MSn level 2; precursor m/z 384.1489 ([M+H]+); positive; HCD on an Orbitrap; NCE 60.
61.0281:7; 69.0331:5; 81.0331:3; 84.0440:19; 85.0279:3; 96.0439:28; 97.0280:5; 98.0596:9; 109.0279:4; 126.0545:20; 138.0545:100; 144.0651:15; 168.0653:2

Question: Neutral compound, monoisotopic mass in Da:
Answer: 383.1428
Question: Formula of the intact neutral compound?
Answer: C14H25NO11
Question: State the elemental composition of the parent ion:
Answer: C14H26NO11+
Question: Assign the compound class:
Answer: Organic oxygen compounds > Organooxygen compounds
Question: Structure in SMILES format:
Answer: C1(O)C(NC(C)=O)C(O)OC(CO)C1OC1OC(CO)C(O)C(O)C1O
Question: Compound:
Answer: N-acetyllactosamine
